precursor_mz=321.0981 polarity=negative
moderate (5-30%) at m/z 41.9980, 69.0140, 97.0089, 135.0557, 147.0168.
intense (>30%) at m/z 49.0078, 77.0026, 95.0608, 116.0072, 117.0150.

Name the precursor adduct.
[M-H]-
Anyone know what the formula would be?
C12H14F4N4O2
Q: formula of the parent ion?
C12H13F4N4O2-
Assign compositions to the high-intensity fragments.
41.9980 CNO-
Identify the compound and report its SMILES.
Cc1cc(C)n(CC(=O)N2N=C(C(F)F)CC2(O)C(F)F)n1
MS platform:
Orbitrap ID-X
Which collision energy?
NCE 60%
